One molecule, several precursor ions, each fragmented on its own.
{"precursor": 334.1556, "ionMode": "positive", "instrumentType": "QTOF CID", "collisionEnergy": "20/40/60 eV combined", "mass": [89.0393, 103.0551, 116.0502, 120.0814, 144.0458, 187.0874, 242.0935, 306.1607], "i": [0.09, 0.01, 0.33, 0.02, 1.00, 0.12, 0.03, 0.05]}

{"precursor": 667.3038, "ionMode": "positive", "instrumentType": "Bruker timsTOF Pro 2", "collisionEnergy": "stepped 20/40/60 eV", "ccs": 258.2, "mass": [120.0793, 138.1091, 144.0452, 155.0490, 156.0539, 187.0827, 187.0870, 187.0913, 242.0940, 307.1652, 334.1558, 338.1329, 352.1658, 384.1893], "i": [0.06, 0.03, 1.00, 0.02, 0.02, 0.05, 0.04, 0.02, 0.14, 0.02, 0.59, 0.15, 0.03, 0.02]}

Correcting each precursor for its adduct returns 333.1483 from 334.1556 as [M+H]+; 333.1483 from 667.3038 as [2M+H]+.
Formula: C20H19N3O2
Fragments: from the [2M+H]+ precursor, 334.1558 C20H20N3O2+; 242.0940 C13H12N3O2+; 187.0870 C11H11N2O+; 144.0452 C9H6NO+; 120.0793 C8H10N+
Smiles: Cc1ccccc1C1C(=O)NCCN1C(=O)c1cccc(CC#N)c1
